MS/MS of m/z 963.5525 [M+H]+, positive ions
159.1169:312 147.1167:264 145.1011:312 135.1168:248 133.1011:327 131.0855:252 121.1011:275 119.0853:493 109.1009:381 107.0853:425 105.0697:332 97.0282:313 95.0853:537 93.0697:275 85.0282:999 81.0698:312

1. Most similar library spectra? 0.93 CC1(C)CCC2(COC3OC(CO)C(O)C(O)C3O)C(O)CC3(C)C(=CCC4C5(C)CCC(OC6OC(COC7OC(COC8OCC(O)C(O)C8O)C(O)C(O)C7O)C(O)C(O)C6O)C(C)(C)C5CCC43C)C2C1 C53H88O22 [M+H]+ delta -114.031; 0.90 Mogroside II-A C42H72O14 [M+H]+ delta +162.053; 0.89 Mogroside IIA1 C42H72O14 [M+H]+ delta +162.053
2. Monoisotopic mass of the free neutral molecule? 962.5450
3. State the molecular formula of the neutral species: C48H82O19
4. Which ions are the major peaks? 97.0282 C5H5O2+, 85.0282 C4H5O2+
5. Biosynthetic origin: Terpenoids > Triterpenoids > Cucurbitane triterpenoids
6. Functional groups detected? alcohol, glycoside, steroid-type tetracycle
7. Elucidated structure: CC(CCC(OC1OC(COC2OC(CO)C(O)C(O)C2O)C(O)C(O)C1O)C(C)(C)O)C1CCC2(C)C3CC=C4C(CCC(OC5OC(CO)C(O)C(O)C5O)C4(C)C)C3(C)C(O)CC12C
8. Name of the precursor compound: Mogroside III
9. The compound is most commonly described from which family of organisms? Cucurbitaceae
10. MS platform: Orbitrap ID-X
11. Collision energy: 60% (normalized)
